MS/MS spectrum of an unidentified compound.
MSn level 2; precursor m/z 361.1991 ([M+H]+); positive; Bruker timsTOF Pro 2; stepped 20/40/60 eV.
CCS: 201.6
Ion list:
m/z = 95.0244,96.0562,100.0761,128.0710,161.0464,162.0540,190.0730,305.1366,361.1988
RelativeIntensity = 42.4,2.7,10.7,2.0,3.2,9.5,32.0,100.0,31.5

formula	C17H24N6O3
smiles	CC(C)(C)n1cc(C(=O)Nc2cnn(CC(=O)N3CCOCC3)c2)cn1
name	1-tert-butyl-N-{1-[2-(morpholin-4-yl)-2-oxoethyl]-1H-pyrazol-4-yl}-1H-pyrazole-4-carboxamide
